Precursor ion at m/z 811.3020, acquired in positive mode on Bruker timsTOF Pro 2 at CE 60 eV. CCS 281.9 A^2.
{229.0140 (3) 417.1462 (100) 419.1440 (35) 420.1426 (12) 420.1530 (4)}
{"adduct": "[2M+Na]+", "formula": "C22H23ClN4O", "precursor_ion": "C44H46Cl2N8NaO2+", "smiles": "O=C(CCc1cnn(-c2ccccc2)c1)N1CCN(c2cccc(Cl)c2)CC1"}
